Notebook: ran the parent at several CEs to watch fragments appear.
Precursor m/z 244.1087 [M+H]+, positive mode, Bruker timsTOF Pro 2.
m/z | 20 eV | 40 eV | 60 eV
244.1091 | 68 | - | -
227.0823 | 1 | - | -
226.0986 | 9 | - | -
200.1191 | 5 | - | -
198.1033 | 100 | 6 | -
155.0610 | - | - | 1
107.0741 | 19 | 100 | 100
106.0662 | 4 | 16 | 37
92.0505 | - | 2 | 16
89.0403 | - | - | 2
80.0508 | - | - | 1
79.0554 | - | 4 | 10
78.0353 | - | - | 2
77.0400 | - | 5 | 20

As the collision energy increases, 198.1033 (C12H12N3+) gives way to 107.0741 (C7H9N+) as the dominant ion.
Annotated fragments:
198.1033 C12H12N3+, 107.0741 C7H9N+, 106.0662 C7H8N+, 92.0505 C6H6N+, 77.0400 C6H5+
Predicted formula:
C13H13N3O2
Give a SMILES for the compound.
Cc1cccc(CNc2cccc(C(=O)O)n2)n1
